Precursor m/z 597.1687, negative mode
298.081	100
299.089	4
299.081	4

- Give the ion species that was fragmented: [2M-H]-
- Formula: C13H12F3N3O2
- Which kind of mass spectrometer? Bruker timsTOF Pro 2
- Energy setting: 20 eV
- Collision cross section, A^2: 279.3
